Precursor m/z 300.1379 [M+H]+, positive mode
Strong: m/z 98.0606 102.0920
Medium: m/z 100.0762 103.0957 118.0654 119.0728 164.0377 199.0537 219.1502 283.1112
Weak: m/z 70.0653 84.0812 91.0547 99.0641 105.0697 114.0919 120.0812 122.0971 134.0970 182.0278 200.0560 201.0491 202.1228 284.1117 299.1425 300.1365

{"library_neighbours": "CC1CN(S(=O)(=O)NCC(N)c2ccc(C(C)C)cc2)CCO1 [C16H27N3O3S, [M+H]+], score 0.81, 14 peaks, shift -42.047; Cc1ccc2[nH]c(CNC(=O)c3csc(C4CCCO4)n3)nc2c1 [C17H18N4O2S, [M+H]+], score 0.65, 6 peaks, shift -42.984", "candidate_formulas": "C13H21N3O3S (+0.9 ppm), C13H19ClFN5 (-2.3 ppm), C11H26NO4PS (-4.7 ppm); 32 CHNOPSFCl formulas within 10 ppm", "formula": "C13H21N3O3S", "smiles": "CC1CN(S(=O)(=O)NCC(N)c2ccccc2)CCO1", "name": "N-(2-amino-2-phenylethyl)-2-methylmorpholine-4-sulfonamide", "instrument": "Bruker timsTOF Pro 2", "collision_energy": "20 eV", "ccs": "172.2"}
